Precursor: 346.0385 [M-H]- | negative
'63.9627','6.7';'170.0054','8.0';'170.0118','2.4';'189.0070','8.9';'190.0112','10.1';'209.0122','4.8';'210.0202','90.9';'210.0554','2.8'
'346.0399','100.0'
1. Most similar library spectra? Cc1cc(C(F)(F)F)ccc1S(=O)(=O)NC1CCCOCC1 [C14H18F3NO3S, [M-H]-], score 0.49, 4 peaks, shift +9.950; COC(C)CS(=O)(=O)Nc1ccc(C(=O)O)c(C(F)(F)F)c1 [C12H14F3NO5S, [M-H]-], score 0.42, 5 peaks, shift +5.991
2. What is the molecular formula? C14H15F2NO3S2
3. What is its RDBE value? 7
4. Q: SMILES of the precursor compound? CC(CO)CS(=O)(=O)Cc1nc(-c2c(F)cccc2F)cs1
5. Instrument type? Bruker timsTOF Pro 2
6. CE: stepped 20/40/60 eV
7. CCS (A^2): 176.2
